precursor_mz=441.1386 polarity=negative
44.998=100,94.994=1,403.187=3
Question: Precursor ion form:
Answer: [M+HCOO]-
Question: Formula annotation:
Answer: C18H19F3N4O3
Question: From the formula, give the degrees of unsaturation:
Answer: 10
Question: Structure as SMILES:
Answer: CC(=O)NCC1CCN(C(=O)c2ccc(-c3noc(C(F)(F)F)n3)cc2)CC1
Question: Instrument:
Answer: Orbitrap ID-X
Question: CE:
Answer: NCE 20
